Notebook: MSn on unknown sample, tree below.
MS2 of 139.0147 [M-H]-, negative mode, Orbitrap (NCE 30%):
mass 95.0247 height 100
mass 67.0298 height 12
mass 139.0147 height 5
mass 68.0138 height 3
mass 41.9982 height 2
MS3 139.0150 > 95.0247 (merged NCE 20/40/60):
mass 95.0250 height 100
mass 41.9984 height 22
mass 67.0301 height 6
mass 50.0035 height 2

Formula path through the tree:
C5H3N2O3- -(CO2)-> C4H3N2O-
1. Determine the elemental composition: C5H4N2O3
2. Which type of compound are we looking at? Organoheterocyclic compounds > Diazines > Pyrazines
3. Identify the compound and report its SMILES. O=C(O)c1c[nH]c(=O)cn1
